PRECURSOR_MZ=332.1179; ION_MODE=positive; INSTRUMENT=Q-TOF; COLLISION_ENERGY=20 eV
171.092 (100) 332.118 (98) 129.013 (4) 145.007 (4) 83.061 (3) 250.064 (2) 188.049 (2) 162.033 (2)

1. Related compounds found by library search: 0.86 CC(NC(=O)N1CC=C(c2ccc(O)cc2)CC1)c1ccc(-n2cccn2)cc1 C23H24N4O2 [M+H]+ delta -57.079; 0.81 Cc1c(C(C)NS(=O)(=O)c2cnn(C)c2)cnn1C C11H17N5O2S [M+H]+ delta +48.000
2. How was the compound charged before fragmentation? [M+H]+
3. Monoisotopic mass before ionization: 331.1103
4. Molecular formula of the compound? C15H17N5O2S
5. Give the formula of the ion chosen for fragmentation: C15H18N5O2S+
6. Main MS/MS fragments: 171.092 C11H11N2+, 145.007 C4H5N2O2S+, 129.013 C4H5N2OS+, 83.061 C4H7N2+
7. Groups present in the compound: sulfonamide; benzene ring; pyrazole
8. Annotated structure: CC(NS(=O)(=O)c1cnn(C)c1)c1cccc(-n2cccn2)c1
9. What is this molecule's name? 1-methyl-N-{1-[3-(1H-pyrazol-1-yl)phenyl]ethyl}-1H-pyrazole-4-sulfonamide
